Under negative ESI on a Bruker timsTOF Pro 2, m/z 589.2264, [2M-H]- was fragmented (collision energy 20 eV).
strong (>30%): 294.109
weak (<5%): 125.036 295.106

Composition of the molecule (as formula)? C13H17N3O5. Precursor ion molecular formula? C26H33N6O10-. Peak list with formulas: 294.109 C13H16N3O5-, 125.036 C5H5N2O2-. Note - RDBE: 7. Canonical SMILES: C1CCN(C(=O)Cn2ccc(=O)n(C)c2=O)C(C(=O)O)C1. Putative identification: 1-[2-(3-methyl-2,4-dioxo-1,2,3,4-tetrahydropyrimidin-1-yl)acetyl]piperidine-2-carboxylic acid.
